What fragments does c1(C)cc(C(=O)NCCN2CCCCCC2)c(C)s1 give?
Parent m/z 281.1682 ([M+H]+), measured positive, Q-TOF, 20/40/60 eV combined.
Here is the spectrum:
strong (>30%): 139.022 [C7H7OS+] 182.064 [C9H12NOS+] 281.169 [C15H25N2OS+]
medium (5-30%): 77.039 111.027 [C6H7S+] 184.061
weak (<5%): 67.055 [C5H7+] 78.047 [C6H6+] 100.113 [C6H14N+] 126.129 [C8H16N+] 141.019
Ion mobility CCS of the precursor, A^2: 168.8
